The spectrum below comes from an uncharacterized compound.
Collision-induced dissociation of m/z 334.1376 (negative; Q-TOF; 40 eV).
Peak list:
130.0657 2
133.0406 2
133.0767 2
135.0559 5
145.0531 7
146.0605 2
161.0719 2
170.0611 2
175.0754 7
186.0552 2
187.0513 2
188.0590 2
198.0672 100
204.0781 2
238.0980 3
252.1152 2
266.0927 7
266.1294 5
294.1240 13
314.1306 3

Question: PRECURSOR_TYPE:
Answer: [M-H]-
Question: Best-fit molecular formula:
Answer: C17H19F2N3O2
Question: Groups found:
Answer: amide, benzene ring, piperidine, pyrazole
Question: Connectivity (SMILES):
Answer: Cc1ccc(-n2[nH]c(C(=O)N3CCCCC3C(F)F)cc2=O)cc1
